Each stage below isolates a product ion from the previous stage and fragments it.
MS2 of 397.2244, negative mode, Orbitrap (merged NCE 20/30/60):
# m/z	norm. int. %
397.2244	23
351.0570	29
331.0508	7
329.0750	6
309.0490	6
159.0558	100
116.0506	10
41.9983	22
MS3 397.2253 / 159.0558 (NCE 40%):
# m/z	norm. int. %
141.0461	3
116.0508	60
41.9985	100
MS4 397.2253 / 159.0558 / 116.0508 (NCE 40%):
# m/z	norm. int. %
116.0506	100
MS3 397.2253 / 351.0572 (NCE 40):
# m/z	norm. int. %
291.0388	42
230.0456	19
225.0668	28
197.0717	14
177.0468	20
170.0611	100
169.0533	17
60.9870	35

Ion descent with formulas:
C22H29N4O3-, minus C13H22N2O2 gives C9H7N2O-, minus CHNO gives C8H6N-
Adduct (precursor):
[M-H]-
State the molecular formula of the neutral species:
C22H30N4O3
Structure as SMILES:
CC1(O)CCN(C2CCN(C(=O)CCNC(=O)c3cc4ccccc4[nH]3)CC2)C1
